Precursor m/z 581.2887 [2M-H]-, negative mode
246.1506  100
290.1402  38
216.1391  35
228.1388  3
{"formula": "C16H21NO4", "groups": "carboxylic acid; amide; benzene ring", "name": "2-[(oxan-3-yl)formamido]-2-phenylbutanoic acid", "smiles": "CCC(NC(=O)C1CCCOC1)(C(=O)O)c1ccccc1", "instrument": "Bruker timsTOF Pro 2", "collision_energy": "20/40/60 eV combined", "ccs": "239.8"}
